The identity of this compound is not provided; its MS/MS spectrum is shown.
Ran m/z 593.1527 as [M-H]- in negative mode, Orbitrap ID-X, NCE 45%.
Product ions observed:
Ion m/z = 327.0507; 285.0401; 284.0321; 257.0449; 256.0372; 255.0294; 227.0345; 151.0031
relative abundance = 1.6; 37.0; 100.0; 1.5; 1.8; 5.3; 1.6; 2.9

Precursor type [M-H]-; M(neutral) = 593.1527 + 1.0073 = 594.1600 Da.
Within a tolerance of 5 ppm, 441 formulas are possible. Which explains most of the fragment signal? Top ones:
C24H37Cl2N4O5PS +0.1 ppm, 100%
C32H26F4N2O3S -0.1 ppm, 100%
C24H22F4N8O6 +0.2 ppm, 100%
C28H26N4O11 +0.3 ppm, 100%
C27H30O15 +2.5 ppm, 100%
Equal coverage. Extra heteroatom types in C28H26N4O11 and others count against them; C27H30O15 stands (+2.5 ppm, RDBE 13).
Taking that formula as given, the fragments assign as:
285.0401 C15H9O6-, loss of C12H20O9
284.0321 C15H8O6-, loss of C12H21O9
255.0294 C14H7O5-, loss of C13H22O10
Conclusion: Kaempferol 3-robinobioside, C27H30O15, O1C(COC2OC(C)C(O)C(O)C2O)C(O)C(O)C(O)C1Oc1c(-c2ccc(O)cc2)oc2cc(O)cc(O)c2c1=O.
Biosynthesis-based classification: Shikimates and Phenylpropanoids / Flavonoids / Flavonols
